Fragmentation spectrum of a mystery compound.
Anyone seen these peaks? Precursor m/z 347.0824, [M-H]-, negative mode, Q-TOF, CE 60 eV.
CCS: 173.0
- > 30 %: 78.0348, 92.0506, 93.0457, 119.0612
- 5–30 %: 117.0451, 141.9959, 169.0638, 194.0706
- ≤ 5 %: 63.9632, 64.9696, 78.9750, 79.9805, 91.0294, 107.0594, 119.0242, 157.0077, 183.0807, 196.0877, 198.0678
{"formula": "C15H16N4O4S", "smiles": "O=C(O)c1cccc(N2CCN(S(=O)(=O)c3cccnc3)CC2)n1"}
